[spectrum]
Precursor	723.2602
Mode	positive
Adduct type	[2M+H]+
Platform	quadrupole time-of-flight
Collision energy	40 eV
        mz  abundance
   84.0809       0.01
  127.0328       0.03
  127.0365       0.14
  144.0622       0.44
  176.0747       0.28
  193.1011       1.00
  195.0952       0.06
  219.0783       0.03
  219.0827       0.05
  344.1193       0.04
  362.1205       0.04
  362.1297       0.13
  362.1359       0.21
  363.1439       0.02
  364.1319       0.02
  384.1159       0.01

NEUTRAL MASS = 361.1272
FORMULA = C15H21F2N3O3S
RDBE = 6
SMILES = CCS(=O)(=O)N1CCC(NC(=O)NCc2ccc(F)cc2F)CC1
